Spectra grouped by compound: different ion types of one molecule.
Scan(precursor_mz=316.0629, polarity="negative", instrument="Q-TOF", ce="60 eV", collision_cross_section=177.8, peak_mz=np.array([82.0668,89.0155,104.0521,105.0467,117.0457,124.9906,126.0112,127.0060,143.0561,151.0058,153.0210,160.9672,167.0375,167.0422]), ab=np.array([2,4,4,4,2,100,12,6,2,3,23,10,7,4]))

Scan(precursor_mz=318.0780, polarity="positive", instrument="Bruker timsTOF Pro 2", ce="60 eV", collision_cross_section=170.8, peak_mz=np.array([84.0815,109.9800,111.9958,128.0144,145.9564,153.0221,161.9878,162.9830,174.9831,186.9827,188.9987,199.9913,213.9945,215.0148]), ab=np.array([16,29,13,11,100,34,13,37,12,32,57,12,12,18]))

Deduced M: 317.0702 from 316.0629 as [M-H]-, 317.0707 from 318.0780 as [M+H]+.
formula	C13H17Cl2N3O2
smiles	CCC(C(=O)O)N1CCN(c2ncc(Cl)cc2Cl)CC1
name	2-[4-(3,5-dichloropyridin-2-yl)piperazin-1-yl]butanoic acid
